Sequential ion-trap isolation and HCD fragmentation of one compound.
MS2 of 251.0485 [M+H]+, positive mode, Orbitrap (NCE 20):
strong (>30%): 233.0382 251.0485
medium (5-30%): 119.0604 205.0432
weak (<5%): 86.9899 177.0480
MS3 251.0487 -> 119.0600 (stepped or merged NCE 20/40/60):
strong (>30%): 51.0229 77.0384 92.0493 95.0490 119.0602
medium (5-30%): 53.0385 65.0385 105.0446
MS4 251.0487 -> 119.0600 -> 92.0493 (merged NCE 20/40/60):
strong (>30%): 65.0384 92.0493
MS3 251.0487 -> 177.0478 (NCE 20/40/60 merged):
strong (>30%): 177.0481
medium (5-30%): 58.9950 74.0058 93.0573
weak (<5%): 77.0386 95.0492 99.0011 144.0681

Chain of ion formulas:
C11H11N2O3S+ -(C4H4O3S)-> C7H7N2+ -(CHN)-> C6H6N+
C11H11N2O3S+ -(C2H2O3)-> C9H9N2S+
Top-ranked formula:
C11H10N2O3S
Canonical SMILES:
O=C(O)CC1SC(Nc2ccccc2)=NC1=O
